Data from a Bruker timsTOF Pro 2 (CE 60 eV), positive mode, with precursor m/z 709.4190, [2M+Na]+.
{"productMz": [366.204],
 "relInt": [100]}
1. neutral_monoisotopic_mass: 343.2147
2. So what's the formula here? C21H29NO3
